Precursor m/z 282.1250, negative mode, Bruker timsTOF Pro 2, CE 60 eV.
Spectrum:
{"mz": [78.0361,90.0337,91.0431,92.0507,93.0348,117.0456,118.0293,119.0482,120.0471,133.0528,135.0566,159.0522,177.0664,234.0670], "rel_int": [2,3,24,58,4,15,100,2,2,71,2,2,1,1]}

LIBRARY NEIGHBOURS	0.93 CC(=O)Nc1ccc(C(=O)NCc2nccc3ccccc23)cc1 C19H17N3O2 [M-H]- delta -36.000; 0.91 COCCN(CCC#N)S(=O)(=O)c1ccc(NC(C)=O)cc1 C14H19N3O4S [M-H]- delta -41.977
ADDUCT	[M-H]-
CANDIDATE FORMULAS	C16H17N3O2 (+0.7 ppm), C11H23FNO4P (-9.2 ppm), C14H16F3N3 (+9.3 ppm); 22 CHNOPSFCl formulas within 10 ppm
FORMULA	C16H17N3O2
FRAGMENTS	133.0528 C8H7NO-, 118.0293 C7H4NO-, 117.0456 C7H5N2-, 92.0507 C6H6N-, 91.0431 C6H5N-
SMILES	CC(=O)Nc1ccc(C(=O)NC(C)c2ccncc2)cc1
